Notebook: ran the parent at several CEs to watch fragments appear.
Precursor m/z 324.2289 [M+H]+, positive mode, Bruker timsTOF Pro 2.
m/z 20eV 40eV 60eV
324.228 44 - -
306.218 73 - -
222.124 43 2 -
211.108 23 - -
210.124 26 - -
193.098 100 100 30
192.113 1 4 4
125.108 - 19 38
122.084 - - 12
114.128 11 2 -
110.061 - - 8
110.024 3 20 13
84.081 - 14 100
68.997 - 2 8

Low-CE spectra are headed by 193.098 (C10H13N2O2+); high-CE spectra are headed by 84.081 (C5H10N+).
Q: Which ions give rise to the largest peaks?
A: 306.218 C17H28N3O2+, 222.124 C11H16N3O2+, 210.124 C10H16N3O2+, 193.098 C10H13N2O2+, 125.108 C7H13N2+, 122.084 C7H10N2+, 114.128 C7H16N+, 84.081 C5H10N+
Q: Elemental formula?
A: C17H29N3O3
Q: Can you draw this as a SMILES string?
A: CCC(CC)C(O)CNC(=O)c1c(C)nc(C(C)(C)C)[nH]c1=O
